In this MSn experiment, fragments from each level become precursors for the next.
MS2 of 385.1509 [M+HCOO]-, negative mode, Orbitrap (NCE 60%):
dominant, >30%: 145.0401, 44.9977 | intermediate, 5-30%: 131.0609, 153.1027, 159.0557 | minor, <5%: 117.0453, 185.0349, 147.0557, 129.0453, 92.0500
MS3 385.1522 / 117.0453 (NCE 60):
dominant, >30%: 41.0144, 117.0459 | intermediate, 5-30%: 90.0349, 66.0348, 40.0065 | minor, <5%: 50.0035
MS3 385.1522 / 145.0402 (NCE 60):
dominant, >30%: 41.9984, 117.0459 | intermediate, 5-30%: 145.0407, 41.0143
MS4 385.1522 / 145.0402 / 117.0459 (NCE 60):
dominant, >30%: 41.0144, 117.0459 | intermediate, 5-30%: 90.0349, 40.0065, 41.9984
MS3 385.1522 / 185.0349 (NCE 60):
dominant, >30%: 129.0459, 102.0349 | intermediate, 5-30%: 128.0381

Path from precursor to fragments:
C19H21N4O5-, minus C12H16N2O5 gives C7H5N2-
C19H21N4O5-, minus C11H16N2O4 gives C8H5N2O-, minus CO gives C7H5N2-
C19H21N4O5-, minus C9H16N2O3 gives C10H5N2O2-
Q: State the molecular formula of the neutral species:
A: C18H20N4O3
Q: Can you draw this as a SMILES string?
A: O=C(NC1CC1)C1CCCN1C(=O)Cn1c(=O)cnc2ccccc21
